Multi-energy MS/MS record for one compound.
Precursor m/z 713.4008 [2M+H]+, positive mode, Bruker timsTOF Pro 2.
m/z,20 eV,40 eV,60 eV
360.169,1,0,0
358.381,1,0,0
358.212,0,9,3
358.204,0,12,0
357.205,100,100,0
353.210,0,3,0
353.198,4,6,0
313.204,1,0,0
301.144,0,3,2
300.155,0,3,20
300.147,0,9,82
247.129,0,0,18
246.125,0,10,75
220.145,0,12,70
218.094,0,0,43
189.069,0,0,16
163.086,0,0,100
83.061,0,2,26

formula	C18H24N6O2
smiles	Cc1c(NC(=O)C2CCC(=O)N(C3CC3)C2c2nccn2C)cnn1C
